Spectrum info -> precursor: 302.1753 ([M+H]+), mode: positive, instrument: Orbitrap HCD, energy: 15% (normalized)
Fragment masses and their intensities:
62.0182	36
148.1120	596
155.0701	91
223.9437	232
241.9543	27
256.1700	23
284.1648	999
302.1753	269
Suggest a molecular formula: C18H23NO3. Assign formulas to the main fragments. 284.1648 C18H22NO2+; 155.0701 C8H11O3+; 148.1120 C10H14N+. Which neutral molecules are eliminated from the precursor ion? H2O (water) to 284.1648. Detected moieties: carboxylic acid; amide; benzene ring. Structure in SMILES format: O=C(O)C1CCCCC1C(=O)Nc1cccc2c1CCCC2.
